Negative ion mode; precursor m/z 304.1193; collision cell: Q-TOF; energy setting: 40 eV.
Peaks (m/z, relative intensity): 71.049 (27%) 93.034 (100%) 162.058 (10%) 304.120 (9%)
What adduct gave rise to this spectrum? [M-H]-. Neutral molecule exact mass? 305.1263. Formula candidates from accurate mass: C16H19NO5 (+0.8 ppm), C14H21F2NO2S (+1.5 ppm), C13H20FNO6 (-2.9 ppm), C14H16FN5O2 (-7.3 ppm), C16H20ClN3O (-9.5 ppm); 30 CHNOPSFCl formulas within 10 ppm. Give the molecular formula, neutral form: C16H19NO5. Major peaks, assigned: 162.058 C9H8NO2-, 93.034 C6H5O-, 71.049 C4H7O-. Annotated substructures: carboxylic acid; amide; benzene ring; morpholine. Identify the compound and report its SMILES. O=C(O)C1CN(C(=O)c2ccccc2OCC2CC2)CCO1.
